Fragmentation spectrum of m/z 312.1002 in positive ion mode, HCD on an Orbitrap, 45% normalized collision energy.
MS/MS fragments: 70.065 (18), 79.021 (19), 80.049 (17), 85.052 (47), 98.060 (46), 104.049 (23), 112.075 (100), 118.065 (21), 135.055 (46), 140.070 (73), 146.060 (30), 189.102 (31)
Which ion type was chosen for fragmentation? [M+H]+
Neutral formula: C13H17N3O4S
What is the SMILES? CNS(=O)(=O)c1ccc(C(=O)N2CCOCC23CC3)cn1
